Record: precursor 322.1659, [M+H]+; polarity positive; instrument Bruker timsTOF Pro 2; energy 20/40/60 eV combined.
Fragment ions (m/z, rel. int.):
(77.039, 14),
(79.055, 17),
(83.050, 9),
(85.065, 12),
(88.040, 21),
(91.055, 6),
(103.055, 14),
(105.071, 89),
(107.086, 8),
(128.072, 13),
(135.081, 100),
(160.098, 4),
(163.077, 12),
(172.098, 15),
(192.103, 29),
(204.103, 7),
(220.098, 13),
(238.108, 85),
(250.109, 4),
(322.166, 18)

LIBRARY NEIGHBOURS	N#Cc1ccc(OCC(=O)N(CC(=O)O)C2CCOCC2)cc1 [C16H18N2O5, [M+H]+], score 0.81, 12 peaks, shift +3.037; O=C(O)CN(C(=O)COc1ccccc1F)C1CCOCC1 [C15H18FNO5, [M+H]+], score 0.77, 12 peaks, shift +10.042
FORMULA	C17H23NO5
SMILES	Cc1ccc(OCC(=O)N(CC(=O)O)C2CCOCC2)c(C)c1
